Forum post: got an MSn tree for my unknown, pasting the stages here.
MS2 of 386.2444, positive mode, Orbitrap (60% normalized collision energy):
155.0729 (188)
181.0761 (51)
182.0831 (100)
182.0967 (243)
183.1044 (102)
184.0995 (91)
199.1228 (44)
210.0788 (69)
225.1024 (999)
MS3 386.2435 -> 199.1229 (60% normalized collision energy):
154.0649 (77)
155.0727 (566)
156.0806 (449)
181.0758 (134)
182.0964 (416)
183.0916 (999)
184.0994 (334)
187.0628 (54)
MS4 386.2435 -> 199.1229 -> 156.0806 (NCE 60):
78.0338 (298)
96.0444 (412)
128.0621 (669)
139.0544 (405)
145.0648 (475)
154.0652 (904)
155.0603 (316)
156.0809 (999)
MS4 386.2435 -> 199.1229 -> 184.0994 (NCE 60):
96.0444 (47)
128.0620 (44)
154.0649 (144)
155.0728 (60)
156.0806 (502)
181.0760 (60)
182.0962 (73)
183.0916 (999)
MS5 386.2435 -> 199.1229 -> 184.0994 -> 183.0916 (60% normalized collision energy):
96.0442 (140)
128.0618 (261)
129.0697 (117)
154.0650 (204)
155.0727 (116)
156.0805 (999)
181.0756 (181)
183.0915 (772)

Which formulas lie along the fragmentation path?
C22H32N3O3+ -(C9H17NO3)-> C13H15N2+ -(C2H5N)-> C11H10N+
C22H32N3O3+ -(C9H17NO3)-> C13H15N2+ -(CH3)-> C12H12N2+ -(H)-> C12H11N2+
Question: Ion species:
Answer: [M+H]+
Question: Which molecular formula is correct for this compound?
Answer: C22H31N3O3
Question: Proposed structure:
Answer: CC(NC(=O)NC(CO)CC(O)C(C)(C)C)c1ccc(-c2ccncc2)cc1
Question: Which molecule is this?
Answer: 3-(1,4-dihydroxy-5,5-dimethylhexan-2-yl)-1-{1-[4-(pyridin-4-yl)phenyl]ethyl}urea
